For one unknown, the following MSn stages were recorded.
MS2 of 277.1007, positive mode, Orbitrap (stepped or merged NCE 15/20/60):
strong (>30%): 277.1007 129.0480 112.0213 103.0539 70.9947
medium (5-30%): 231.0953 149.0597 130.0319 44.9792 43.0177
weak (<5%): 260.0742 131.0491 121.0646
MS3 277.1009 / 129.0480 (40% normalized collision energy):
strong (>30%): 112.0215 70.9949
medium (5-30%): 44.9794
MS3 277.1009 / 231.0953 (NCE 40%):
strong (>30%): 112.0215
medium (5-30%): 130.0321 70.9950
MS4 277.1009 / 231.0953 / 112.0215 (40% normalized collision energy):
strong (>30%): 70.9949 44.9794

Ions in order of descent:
C14H17N2O2S+, minus C9H8O2 gives C5H9N2S+
C14H17N2O2S+, minus CH2O2 gives C13H15N2S+, minus C8H9N gives C5H6NS+
- State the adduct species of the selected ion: [M+H]+
- MolecularFormula: C14H16N2O2S
- Translate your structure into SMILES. c1cccc(C(C)(NCc2csc(C)n2)C(=O)O)c1
